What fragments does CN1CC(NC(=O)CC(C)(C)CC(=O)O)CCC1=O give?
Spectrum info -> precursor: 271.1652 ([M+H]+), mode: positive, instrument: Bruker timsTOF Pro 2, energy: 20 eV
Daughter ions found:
98.060;3,112.076;53,115.076;6,129.102;32,130.087;5,143.071;12,194.118;2,222.113;5,253.155;100,271.166;21
CCS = 161.6
